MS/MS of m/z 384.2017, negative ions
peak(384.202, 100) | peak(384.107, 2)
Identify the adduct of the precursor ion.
[M-H]-
Formula:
C18H26F3N5O
MS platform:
Orbitrap ID-X
Collision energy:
NCE 20
